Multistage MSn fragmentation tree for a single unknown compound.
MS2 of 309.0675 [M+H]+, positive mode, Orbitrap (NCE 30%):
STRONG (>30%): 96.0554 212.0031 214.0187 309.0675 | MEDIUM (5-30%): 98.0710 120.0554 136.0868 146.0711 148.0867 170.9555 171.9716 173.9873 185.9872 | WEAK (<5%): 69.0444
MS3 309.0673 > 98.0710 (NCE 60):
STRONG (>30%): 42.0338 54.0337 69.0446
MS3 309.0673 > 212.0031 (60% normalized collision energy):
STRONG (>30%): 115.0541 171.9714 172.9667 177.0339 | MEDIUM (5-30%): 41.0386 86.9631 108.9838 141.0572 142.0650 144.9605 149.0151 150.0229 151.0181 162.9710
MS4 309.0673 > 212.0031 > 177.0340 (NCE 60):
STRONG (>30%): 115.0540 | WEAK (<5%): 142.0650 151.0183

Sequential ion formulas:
C14H15Cl2N4+ -(C4H7N3)-> C10H8Cl2N+ -(Cl)-> C10H8ClN+
Deduce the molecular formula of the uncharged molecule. C14H14Cl2N4
What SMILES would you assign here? Clc1ccc(N2CCC(Nc3cnccn3)C2)cc1Cl
